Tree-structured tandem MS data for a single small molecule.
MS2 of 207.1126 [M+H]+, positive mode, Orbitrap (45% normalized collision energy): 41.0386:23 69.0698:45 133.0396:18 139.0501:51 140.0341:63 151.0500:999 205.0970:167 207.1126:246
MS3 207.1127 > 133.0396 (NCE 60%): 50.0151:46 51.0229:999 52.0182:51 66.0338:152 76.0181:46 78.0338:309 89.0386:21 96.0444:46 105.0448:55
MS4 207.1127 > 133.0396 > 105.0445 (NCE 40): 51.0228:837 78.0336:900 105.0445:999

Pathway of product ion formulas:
C11H15N2O2+ -(C4H10O)-> C7H5N2O+ -(CO)-> C6H5N2+
Formula: C11H14N2O2
Structure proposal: N1(c2cc(C(=O)O)ccn2)CCC(C)C1
